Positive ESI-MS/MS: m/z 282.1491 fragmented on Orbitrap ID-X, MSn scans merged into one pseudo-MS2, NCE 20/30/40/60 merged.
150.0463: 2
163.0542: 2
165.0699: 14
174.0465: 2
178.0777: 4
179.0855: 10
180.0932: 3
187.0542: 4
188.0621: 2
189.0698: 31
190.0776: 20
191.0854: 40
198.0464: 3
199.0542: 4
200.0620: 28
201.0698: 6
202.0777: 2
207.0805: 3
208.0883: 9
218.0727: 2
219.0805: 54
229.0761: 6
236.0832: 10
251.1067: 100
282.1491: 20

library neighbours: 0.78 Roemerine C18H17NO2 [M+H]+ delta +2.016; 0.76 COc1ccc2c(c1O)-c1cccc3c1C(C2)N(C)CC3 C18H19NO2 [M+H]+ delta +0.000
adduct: [M+H]+
candidate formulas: C10H21ClFN5O (-0.2 ppm), C18H19NO2 (+0.9 ppm), C8H17F2N7O2 (+2.3 ppm), C10H23N3O4S (+3.2 ppm), C15H20FNO3 (-3.2 ppm); 10 CHNOPSFCl formulas within 5 ppm
formula: C18H19NO2
fragments: 251.1067 C17H15O2+, 219.0805 C16H11O+, 191.0854 C15H11+
neutral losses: CH5N (methylamine) to 251.1067
smiles: COc1cc2c3c(c1O)-c1ccccc1CC3N(C)CC2
name: (-)-Lirinidine
reported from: Liriodendron tulipifera, Annona purpurea, Nelumbo nucifera, Annona squamosa
